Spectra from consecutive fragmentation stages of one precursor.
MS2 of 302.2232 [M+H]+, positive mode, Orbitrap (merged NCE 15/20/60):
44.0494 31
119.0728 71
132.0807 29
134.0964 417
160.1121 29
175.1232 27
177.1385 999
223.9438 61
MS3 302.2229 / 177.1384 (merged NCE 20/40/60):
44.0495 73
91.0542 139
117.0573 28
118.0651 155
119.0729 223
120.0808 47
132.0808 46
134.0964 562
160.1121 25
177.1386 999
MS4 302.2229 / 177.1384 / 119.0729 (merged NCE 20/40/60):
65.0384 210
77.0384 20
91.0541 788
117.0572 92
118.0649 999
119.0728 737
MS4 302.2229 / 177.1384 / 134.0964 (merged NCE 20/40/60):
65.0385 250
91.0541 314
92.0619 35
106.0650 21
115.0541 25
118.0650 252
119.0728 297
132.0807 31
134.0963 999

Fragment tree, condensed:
C18H28N3O+, minus C7H11NO gives C11H17N2+, minus C3H8N gives C8H9N+
C18H28N3O+, minus C7H11NO gives C11H17N2+, minus C2H5N gives C9H12N+
Formula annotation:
C18H27N3O
Deduced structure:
Cc1cccc(N2CCN(C(=O)NC3CCCCC3)CC2)c1
